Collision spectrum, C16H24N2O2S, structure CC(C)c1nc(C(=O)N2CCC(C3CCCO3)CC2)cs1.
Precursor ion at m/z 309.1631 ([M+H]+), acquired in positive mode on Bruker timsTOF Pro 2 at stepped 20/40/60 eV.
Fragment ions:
154.033=100 = C7H8NOS+, 309.165=88 = C16H25N2O2S+, 83.991=13 = C3H2NS+, 126.038=10 = C6H8NS+, 183.059=7 = C8H11N2OS+, 172.043=4, 171.059=4 = C7H11N2OS+, 138.128=3 = C9H16N+
